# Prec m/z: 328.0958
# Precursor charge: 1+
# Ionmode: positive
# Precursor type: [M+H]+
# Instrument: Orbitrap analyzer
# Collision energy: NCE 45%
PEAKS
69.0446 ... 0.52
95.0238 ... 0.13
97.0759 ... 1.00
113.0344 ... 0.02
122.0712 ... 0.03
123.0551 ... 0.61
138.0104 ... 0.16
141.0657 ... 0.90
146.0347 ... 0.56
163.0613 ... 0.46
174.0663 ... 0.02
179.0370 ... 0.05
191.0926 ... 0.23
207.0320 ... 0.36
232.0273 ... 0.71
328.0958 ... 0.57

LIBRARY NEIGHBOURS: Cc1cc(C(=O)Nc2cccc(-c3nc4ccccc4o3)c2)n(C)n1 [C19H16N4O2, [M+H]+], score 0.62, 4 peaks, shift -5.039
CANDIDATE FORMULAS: C16H14ClN5O (-0.5 ppm), C11H14ClF4N5 (+3.5 ppm), C15H18ClNO5 (+3.6 ppm); 32 CHNOPSFCl formulas within 5 ppm
FORMULA: C16H14ClN5O
SMILES: CCn1ccc(C(=O)Nc2cnc(-c3cccc(Cl)c3)nc2)n1
